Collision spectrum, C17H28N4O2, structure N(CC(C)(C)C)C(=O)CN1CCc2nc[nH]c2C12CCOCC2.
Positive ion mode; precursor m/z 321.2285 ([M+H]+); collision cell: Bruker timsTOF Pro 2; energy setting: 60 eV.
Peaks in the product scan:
91.0550(6),93.0580(6) "C6H7N+",94.0661(10) "C6H8N+",95.0622(12) "C5H7N2+",106.0658(8) "C7H8N+",108.0812(16) "C7H10N+",118.0655(8) "C8H8N+",119.0608(13) "C7H7N2+",120.0754(22),131.0620(7) "C8H7N2+",132.0710(14),133.0768(26) "C8H9N2+",135.0924(100) "C8H11N2+",147.0923(58) "C9H11N2+",149.1036(10),159.0921(11) "C10H11N2+",175.0876(15) "C10H11N2O+",247.1684(9),262.1924(56) "C15H24N3O+"
